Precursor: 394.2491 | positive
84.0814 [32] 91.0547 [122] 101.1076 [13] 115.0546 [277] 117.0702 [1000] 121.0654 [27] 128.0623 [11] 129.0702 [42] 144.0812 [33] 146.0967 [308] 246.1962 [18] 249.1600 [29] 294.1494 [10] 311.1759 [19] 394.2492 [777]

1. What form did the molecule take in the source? [M+H]+
2. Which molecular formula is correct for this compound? C24H31N3O2
3. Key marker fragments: 91.0547 = benzyl/tropylium, 84.0814 = tetrahydropyridinium (piperidine type)
4. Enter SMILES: COc1ccccc1CC(=O)N1CCC(NCc2cccc3c2CCNC3)CC1
5. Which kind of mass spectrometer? Bruker timsTOF Pro 2
6. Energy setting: 20/40/60 eV combined
7. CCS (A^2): 185.3
